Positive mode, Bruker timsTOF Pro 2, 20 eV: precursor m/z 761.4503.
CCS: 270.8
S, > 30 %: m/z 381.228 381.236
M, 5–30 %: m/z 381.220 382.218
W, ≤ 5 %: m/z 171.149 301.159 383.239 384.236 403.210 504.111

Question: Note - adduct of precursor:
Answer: [2M+H]+
Question: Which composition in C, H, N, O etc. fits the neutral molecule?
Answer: C22H28N4O2
Question: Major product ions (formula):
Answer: 381.228 C22H29N4O2+
Question: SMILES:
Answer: O=C(NC1CC(Cn2ccnc2)CC1O)C1(c2cccnc2)CC2(CCC2)C1
